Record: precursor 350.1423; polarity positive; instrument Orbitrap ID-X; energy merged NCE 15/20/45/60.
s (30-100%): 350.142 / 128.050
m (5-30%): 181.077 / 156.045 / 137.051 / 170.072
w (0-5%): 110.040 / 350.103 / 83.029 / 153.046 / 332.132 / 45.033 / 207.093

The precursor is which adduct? [M+H]+. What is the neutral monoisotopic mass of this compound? 349.1350. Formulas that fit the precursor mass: C16H17F2N5O2 (0.0 ppm), C18H23NO4S (+0.7 ppm), C13H26F3NO2S2 (-2.0 ppm), C12H24N5O3PS (+3.7 ppm), C19H24FNS2 (+4.6 ppm); 32 CHNOPSFCl formulas within 5 ppm. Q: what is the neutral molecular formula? C16H17F2N5O2. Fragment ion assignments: 181.077 C9H10FN2O+, 170.072 C7H9FN3O+, 137.051 C7H6FN2+, 110.040 C6H5FN+. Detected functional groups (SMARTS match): amide; pyridine; piperazine; pyrimidine; aryl fluoride. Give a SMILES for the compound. Cc1cc(C(=O)N2CCN(c3nc(C)c(F)c(=O)[nH]3)CC2)ncc1F.
